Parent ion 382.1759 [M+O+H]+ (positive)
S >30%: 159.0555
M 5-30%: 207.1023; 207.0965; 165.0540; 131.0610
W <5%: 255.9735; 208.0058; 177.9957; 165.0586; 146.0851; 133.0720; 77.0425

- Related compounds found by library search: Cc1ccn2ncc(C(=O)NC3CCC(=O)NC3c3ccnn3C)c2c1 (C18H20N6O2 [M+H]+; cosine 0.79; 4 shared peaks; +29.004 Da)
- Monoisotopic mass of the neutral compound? 365.1739
- Anyone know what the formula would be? C21H23N3O3
- Major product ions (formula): 159.0555 C9H7N2O+, 131.0610 C8H7N2+
- Predicted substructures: amide; methoxy; benzene ring; pyridine; pyrrolidine; imidazole
- Write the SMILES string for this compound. COc1ccc(C2CCCN2C(=O)c2cn3ccc(C)cc3n2)c(OC)c1
- Which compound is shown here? 2-(2,4-dimethoxyphenyl)-1-{7-methylimidazo[1,2-a]pyridine-2-carbonyl}pyrrolidine
- Instrument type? Bruker timsTOF Pro 2
- Energy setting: 40 eV
- CCS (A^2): 197.3
